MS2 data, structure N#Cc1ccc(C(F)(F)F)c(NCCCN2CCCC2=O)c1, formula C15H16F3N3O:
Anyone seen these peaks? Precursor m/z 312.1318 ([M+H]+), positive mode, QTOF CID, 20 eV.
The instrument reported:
86.0600:5 98.0602:12 126.0918:100 207.0736:11 272.1196:11 292.1257:11 312.1317:3
Ion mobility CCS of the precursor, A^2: 167.5
